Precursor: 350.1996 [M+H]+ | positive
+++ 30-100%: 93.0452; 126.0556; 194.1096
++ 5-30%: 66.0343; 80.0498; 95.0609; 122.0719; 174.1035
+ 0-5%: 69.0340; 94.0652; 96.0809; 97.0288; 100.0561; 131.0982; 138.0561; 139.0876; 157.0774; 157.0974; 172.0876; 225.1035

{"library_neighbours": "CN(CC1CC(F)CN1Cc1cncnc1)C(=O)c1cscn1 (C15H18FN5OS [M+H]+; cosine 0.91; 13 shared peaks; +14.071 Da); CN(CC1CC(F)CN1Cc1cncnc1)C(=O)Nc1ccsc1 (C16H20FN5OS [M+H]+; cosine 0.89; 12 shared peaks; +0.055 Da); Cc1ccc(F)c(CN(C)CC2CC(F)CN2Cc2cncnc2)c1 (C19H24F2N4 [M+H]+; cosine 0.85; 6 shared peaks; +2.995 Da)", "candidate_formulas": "C15H29FN3O3P (-2.1 ppm), C17H24FN5O2 (+2.6 ppm), C17H32FNOS2 (+4.0 ppm), C17H33ClNO2P (-4.1 ppm), C12H27N7O3S (+7.8 ppm); 29 CHNOPSFCl formulas within 10 ppm", "formula": "C17H24FN5O2", "precursor_ion": "C17H25FN5O2+", "fragments": "194.1096 C10H13FN3+, 126.0556 C6H8NO2+, 95.0609 C5H7N2+, 93.0452 C5H5N2+, 80.0498 C5H6N+", "rdbe": "8", "smiles": "CNC(=O)C1(C(=O)N(C)CC2CC(F)CN2Cc2cncnc2)CC1", "instrument": "Bruker timsTOF Pro 2", "collision_energy": "40 eV", "ccs": "178.6"}
